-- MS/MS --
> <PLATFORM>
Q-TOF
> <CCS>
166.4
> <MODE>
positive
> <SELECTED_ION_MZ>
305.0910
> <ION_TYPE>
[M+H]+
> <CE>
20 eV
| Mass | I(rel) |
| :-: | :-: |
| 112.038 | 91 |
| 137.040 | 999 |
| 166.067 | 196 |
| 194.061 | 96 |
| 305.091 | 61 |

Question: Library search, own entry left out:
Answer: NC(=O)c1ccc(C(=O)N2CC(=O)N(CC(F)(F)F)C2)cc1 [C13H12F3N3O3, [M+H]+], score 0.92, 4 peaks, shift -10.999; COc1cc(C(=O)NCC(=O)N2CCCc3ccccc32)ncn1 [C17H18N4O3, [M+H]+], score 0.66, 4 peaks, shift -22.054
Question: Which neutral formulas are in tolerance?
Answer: C13H12F4N2O2 (+0.8 ppm), C6H12F4N8S (-1.5 ppm), C12H23Cl2FOS (+2.1 ppm), C9H21ClN2O5S (-7.4 ppm), C13H12N4O5 (+9.7 ppm); 61 CHNOPSFCl formulas within 10 ppm
Question: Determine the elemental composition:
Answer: C13H12F4N2O2
Question: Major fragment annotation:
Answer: 194.061 C10H9FNO2+, 166.067 C9H9FNO+, 137.040 C8H6FO+, 112.038 C3H5F3N+
Question: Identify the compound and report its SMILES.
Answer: Cc1cc(F)cc(C(=O)N2CC(=O)N(CC(F)(F)F)C2)c1
